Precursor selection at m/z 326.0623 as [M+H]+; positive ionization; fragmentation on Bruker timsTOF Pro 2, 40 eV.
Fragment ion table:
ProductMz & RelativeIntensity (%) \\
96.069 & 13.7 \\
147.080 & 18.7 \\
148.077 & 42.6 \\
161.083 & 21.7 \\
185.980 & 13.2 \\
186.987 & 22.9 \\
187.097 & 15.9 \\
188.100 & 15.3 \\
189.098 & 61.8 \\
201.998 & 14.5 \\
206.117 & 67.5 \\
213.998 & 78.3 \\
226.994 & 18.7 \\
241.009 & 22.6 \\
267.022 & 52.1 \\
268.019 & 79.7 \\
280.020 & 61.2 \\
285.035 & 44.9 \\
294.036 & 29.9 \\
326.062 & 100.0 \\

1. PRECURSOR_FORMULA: C12H17BrN5O+
2. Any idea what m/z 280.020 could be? C10H11BrN5+
3. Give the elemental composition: C12H16BrN5O
4. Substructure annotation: methoxy, aniline nitrogen, pyrazole, pyrimidine, aryl bromide
5. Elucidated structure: COCCn1cc(Nc2nc(C)nc(C)c2Br)cn1
